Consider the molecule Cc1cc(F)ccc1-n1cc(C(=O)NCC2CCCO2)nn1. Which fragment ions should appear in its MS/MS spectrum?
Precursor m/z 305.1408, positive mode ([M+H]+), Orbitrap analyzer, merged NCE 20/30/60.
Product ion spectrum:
m/z (Th)	int
43.0178	12
67.0541	13
83.0490	6
85.0646	14
100.0756	7
102.0912	8
109.0447	6
135.0478	10
148.0555	45
150.0713	27
176.0506	100
305.1407	11
